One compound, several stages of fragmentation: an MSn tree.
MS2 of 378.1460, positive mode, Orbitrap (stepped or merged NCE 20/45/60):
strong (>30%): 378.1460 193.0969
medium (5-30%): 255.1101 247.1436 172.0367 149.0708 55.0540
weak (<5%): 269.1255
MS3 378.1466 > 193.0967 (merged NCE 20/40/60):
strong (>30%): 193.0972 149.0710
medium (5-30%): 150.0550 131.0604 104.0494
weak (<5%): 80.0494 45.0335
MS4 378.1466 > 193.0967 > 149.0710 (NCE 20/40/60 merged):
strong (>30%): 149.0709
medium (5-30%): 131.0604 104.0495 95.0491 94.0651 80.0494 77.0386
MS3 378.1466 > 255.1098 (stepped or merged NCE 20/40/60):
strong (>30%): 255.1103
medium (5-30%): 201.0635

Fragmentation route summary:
C16H25N3NaO4S+ -(C6H12NNaO2S)-> C10H13N2O2+ -(C2H4O)-> C8H9N2O+
C16H25N3NaO4S+ -(C3H9NO2S)-> C13H16N2NaO2+
Adduct: [M+Na]+
Formula: C16H25N3O4S
Class: Pyridines and derivatives / Pyridinecarboxylic acids and derivatives
Name: 1-(cyclopropylmethyl)-N-[2-(dimethylsulfamoyl)ethyl]-4,6-dimethyl-2-oxo-1,2-dihydropyridine-3-carboxamide
Smiles: Cc1cc(C)n(CC2CC2)c(=O)c1C(=O)NCCS(=O)(=O)N(C)C
